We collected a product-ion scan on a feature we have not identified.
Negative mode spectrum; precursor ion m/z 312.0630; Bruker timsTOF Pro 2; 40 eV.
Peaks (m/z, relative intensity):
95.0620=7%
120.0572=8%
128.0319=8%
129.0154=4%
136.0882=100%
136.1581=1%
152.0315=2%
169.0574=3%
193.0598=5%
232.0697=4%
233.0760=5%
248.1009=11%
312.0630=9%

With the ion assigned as [M-H]-, the free molecule has mass 312.0630 + 1.0073 = 313.0703.
Of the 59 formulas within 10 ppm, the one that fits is C13H13F2N3O2S (+2.0 ppm, RDBE 8).
Proposed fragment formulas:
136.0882 C7H10N3-, loss of C6H2F2O2S
120.0572 C6H6N3-, loss of C7H6F2O2S
95.0620 C5H7N2-, loss of C8H5F2NO2S
Compound: CCc1cc(NS(=O)(=O)c2ccc(F)c(F)c2)nc(C)n1; Formula: C13H13F2N3O2S
